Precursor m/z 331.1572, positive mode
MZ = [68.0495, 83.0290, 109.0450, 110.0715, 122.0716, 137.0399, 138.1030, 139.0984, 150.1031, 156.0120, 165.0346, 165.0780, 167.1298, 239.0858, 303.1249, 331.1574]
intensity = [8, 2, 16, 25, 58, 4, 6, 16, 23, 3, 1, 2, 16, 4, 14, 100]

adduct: [M+H]+
formula: C17H19FN4O2
fragments: 303.1249 C15H16FN4O2+, 150.1031 C8H12N3+, 139.0984 C6H11N4+, 138.1030 C7H12N3+, 122.0716 C6H8N3+, 110.0715 C5H8N3+, 109.0450 C7H6F+, 68.0495 C4H6N+
name: N-[(5-cyclobutyl-4-methyl-4H-1,2,4-triazol-3-yl)methyl]-7-fluoro-2,3-dihydro-1-benzofuran-2-carboxamide
smiles: Cn1c(CNC(=O)C2Cc3cccc(F)c3O2)nnc1C1CCC1
instrument: Bruker timsTOF Pro 2
collision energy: stepped 20/40/60 eV
ccs: 179.5
